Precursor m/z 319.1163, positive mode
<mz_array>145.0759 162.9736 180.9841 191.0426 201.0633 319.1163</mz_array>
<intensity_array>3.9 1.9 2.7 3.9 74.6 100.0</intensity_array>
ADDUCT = [M+H]+
CANDIDATE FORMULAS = C16H13F3N4 (-0.7 ppm), C10H23O9P (+3.3 ppm), C11H22ClF2N2O2P (+4.6 ppm); 32 CHNOPSFCl formulas within 5 ppm
FORMULA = C16H13F3N4
FRAGMENTS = 201.0633 C9H8F3N2+, 145.0759 C9H9N2+
SMILES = FC(F)(F)c1cccc(N2CC(n3cnc4ccccc43)C2)n1
INSTRUMENT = Orbitrap ID-X
COLLISION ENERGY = NCE 20%
